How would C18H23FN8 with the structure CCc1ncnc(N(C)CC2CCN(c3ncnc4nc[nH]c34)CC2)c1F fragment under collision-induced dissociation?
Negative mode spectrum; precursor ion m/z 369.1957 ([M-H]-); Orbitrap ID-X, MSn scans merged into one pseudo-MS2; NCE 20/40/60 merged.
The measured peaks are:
(83.0051 | 5),
(117.0458 | 4) <C7H5N2->,
(118.0414 | 11) <C6H4N3->,
(134.0471 | 4) <C5H4N5->,
(134.0723 | 8) <C7H8N3->,
(138.0473 | 3) <C6H5FN3->,
(139.0551 | 3),
(146.0470 | 4) <C6H4N5->,
(154.0784 | 100) <C7H9FN3->,
(214.1095 | 3) <C11H12N5->,
(369.1952 | 27) <C18H22FN8->
